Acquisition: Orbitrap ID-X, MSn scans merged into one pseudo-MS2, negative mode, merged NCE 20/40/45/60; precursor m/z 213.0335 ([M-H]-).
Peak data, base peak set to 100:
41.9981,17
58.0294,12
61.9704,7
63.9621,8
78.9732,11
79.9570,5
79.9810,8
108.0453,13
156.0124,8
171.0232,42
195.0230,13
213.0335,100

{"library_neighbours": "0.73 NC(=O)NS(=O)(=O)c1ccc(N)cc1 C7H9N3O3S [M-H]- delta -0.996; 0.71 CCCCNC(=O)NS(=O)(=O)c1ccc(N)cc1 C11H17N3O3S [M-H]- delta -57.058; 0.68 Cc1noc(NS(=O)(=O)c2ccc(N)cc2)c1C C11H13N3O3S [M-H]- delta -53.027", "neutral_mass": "214.0412", "formula": "C8H10N2O3S", "fragments": "195.0230 C8H7N2O2S-, 171.0232 C6H7N2O2S-, 156.0124 C6H6NO2S-, 79.9810 H2NO2S-, 78.9732 HNO2S-, 63.9621 O2S-, 58.0294 C2H4NO-, 41.9981 CNO-", "neutral_losses": "H2O (water) to 195.0230; C2H2O (ketene) to 171.0232", "class": "Benzenoids > Benzene and substituted derivatives > Benzenesulfonamides", "smiles": "CC(=O)NS(=O)(=O)c1ccc(N)cc1", "name": "sulfacetamide"}
